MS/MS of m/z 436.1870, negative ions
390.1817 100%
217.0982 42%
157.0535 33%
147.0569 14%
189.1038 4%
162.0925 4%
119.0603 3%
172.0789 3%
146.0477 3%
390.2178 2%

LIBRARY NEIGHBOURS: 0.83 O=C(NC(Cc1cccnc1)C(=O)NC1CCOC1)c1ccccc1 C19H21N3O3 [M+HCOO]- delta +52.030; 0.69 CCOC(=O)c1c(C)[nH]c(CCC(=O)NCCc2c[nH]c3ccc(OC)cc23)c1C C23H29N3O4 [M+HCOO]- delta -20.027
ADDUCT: [M+HCOO]-
FORMULA: C23H25N3O3
PRECURSOR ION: C24H26N3O5-
FRAGMENTS: 390.1817 C23H24N3O3-; 217.0982 C12H13N2O2-; 157.0535 C10H7NO-
GROUPS: amide; methoxy; benzene ring; pyridine
SMILES: CCCC(=O)Nc1cccc(CNC(=O)c2cc3ccc(OC)cc3nc2C)c1
INSTRUMENT: Bruker timsTOF Pro 2
COLLISION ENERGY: 20/40/60 eV combined
CCS: 283.1
